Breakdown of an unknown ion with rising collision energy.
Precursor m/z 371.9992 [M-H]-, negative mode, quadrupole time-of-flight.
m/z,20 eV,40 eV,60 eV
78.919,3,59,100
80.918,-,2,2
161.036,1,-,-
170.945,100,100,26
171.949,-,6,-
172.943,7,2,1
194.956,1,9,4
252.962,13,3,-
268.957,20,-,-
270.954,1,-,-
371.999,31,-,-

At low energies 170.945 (C6H4BrO-) dominates the spectrum; 78.919 (Br-) does so at high energies.
- Assign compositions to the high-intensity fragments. 170.945 C6H4BrO-, 78.919 Br-
- what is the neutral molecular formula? C16H12BrN3O3
- What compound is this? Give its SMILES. O=C(COc1ccc(Br)cc1)Nc1nonc1-c1ccccc1
